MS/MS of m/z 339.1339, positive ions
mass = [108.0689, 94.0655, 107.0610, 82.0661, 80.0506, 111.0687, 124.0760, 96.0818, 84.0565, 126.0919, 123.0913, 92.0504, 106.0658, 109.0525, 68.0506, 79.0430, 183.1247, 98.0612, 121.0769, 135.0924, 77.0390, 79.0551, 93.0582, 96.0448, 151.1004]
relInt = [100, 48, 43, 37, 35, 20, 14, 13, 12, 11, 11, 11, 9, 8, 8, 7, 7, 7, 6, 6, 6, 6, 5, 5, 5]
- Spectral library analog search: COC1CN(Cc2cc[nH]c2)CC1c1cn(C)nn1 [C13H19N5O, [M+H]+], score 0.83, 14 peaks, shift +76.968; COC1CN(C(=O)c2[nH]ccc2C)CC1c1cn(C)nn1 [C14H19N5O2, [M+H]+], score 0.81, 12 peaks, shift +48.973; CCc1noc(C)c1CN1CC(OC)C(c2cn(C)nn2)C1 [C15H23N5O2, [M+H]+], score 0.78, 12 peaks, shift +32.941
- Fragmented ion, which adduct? [M+H]+
- Possible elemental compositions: C19H24ClFS (-1.5 ppm), C14H19ClN6O2 (+2.4 ppm), C11H22F4N2O3S (-6.2 ppm), C7H15F5N8O2 (+8.3 ppm); 72 CHNOPSFCl formulas within 10 ppm
- Proposed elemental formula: C14H19ClN6O2
- Give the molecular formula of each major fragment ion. 108.0689 C6H8N2+; 107.0610 C6H7N2+; 94.0655 C6H8N+
- Name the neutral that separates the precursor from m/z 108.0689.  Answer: C8H12ClN4O2
- SMILES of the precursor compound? COC1CN(C(=O)CCn2cc(Cl)cn2)CC1c1cn(C)nn1
- MS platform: Bruker timsTOF Pro 2
- Collision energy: 60 eV
- CCS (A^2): 179.3
